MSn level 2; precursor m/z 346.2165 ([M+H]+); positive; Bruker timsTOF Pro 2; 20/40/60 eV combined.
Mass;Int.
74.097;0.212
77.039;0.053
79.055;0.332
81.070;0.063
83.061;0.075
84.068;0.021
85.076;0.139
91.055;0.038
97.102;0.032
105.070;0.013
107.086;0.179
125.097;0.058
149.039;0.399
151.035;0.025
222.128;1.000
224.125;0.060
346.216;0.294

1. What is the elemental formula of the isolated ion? C16H32N3O3S+
2. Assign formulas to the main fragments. 107.086 C8H11+; 79.055 C6H7+; 74.097 C4H12N+
3. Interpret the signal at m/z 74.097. C4H12N+
4. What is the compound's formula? C16H31N3O3S
5. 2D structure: CCN(CC)S(=O)(=O)N1CCN(C(=O)CCC2CCCC2)CC1
